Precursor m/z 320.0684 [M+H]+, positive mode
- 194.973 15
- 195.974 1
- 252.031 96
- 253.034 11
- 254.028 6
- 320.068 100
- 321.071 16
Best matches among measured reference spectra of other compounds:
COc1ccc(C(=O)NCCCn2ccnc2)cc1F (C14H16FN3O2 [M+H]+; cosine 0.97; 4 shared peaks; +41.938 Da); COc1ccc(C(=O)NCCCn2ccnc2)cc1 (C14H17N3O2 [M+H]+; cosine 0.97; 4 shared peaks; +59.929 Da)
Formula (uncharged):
C12H12F3N3O2S
Assign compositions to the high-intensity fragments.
252.031 C9H9F3NO2S+, 194.973 C6H2F3O2S+
Tentative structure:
n1cccn1CCN(C)S(=O)(=O)c1cc(F)c(F)c(F)c1
Instrument:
Bruker timsTOF Pro 2
Energy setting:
20 eV
CCS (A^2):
163.0
